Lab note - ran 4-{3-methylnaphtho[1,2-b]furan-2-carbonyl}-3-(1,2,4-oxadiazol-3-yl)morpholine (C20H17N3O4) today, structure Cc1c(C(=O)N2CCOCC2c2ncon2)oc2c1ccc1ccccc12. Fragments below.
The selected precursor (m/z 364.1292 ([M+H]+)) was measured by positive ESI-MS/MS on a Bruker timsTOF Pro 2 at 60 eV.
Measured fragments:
m/z & RelativeIntensity \\
127.0547 & 3 \\
151.0546 & 7 \\
152.0625 & 48 \\
153.0703 & 100 \\
165.0703 & 6 \\
181.0651 & 2 \\
209.0603 & 19 \\
